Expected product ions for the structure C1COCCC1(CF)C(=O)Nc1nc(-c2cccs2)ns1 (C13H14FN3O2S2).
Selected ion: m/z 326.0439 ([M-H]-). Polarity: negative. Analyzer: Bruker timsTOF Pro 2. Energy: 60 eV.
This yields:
# strong, above 30% of base peak
131.0517 [C6H8FO2-]
# medium, 5-30%
84.9868 [C2HN2S-] 107.0613 185.0745
# weak, below 5%
111.0451 [C6H7O2-] 137.0726
Ion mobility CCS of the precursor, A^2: 174.6
